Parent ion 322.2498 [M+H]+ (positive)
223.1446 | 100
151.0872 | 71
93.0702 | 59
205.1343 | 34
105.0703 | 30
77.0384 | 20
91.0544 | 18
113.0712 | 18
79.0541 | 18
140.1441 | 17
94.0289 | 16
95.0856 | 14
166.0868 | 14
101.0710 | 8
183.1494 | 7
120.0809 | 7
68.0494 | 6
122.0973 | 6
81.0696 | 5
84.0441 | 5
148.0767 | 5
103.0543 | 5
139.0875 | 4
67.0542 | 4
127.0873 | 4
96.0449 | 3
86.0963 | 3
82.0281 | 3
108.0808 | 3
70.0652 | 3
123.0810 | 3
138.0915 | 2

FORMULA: C18H31N3O2
RDBE: 5
SMILES: C1C2CC3CC2C(C3O)N1C(=O)NC(C)CN1CCCCCC1
INSTRUMENT: Bruker timsTOF Pro 2
COLLISION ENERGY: 60 eV
CCS: 179.8
